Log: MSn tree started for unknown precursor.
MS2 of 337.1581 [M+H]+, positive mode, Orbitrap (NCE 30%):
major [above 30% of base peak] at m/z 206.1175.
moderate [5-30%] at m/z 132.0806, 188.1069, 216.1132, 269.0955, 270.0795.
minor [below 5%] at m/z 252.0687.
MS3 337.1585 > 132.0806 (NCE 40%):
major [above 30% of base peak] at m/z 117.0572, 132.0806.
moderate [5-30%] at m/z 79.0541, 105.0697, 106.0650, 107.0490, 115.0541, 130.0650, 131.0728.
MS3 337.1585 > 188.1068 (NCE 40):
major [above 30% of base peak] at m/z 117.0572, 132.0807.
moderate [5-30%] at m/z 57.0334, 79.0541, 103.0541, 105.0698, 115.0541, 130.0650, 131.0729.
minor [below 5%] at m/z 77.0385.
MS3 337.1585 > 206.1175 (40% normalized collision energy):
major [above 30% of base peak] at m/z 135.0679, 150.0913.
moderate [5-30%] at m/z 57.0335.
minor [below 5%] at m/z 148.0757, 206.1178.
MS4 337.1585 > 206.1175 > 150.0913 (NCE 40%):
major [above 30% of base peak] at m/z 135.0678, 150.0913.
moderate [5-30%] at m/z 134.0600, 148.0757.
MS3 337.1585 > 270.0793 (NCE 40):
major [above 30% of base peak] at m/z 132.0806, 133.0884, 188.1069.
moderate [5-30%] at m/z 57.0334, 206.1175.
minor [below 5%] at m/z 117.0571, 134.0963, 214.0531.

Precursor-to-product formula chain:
C17H25N2O3S+ -(C8H15NO3S)-> C9H10N+
C17H25N2O3S+ -(C5H11NO2S)-> C12H14NO+
{"formula": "C17H24N2O3S", "smiles": "CCC(=O)N1CCc2cc(C)c(S(=O)(=O)NC3CCCC3)cc21", "name": "N-CYCLOPENTYL-5-METHYL-1-PROPANOYL-2,3-DIHYDRO-1H-INDOLE-6-SULFONAMIDE"}
